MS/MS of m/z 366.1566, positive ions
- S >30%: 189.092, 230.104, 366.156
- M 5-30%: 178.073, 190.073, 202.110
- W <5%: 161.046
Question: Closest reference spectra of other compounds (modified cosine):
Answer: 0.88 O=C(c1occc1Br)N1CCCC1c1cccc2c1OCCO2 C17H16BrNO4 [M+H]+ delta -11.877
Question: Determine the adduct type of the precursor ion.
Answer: [M+H]+
Question: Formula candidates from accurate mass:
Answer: C19H19N5O3 (+1.5 ppm), C18H23NO7 (+5.1 ppm), C11H26ClF2N5O2S (+8.1 ppm); 72 CHNOPSFCl formulas within 10 ppm
Question: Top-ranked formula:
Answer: C19H19N5O3
Question: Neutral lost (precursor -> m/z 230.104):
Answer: C8H8O2
Question: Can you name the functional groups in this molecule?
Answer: amide; benzene ring; pyrrolidine; pyrimidine
Question: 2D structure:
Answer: Cc1ccnc2nc(C(=O)N3CCCC3c3ccc4c(c3)OCCO4)nn12
Question: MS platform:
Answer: Bruker timsTOF Pro 2
Question: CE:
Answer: 20 eV
Question: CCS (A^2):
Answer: 181.8
